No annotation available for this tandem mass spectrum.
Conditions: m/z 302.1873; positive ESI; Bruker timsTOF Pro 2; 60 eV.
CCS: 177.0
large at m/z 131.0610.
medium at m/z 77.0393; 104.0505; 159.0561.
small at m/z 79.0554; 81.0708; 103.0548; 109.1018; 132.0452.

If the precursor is [M+H]+, then M = 302.1873 - 1.0073 = 301.1800 Da.
The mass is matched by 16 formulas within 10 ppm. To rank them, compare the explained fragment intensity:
C17H23N3O2 +3.3 ppm, 89%
C8H25FN7O2P +2.9 ppm, 25%
C10H23N9S +1.0 ppm, 9%
Formula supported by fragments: C17H23N3O2, +3.3 ppm, RDBE 8.
Which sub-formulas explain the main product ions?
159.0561 C9H7N2O+, loss of C8H17NO
131.0610 C8H7N2+, loss of C9H17NO2
104.0505 C7H6N+, loss of C10H18N2O2
77.0393 C6H5+, loss of C11H19N3O2; phenyl
Fragments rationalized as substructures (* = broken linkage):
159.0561 *C(=O)Cc1ccc2[nH]ncc2c1
131.0610 *Cc1ccc2[nH]ncc2c1
We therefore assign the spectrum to O=C(Cc1ccc2[nH]ncc2c1)NCCC1CCCCC1O, a compound of formula C17H23N3O2.
